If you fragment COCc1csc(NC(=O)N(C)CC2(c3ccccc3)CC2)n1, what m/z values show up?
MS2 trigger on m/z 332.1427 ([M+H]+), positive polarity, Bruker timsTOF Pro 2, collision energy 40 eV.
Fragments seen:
91.055 = 44; 103.055 = 48; 113.017 = 28; 115.055 = 4; 116.063 = 8; 128.062 = 3; 129.070 = 14; 131.086 = 100; 133.089 = 9; 134.097 = 7; 138.997 = 29; 157.065 = 3; 160.076 = 15; 160.113 = 11; 188.108 = 59; 243.096 = 4
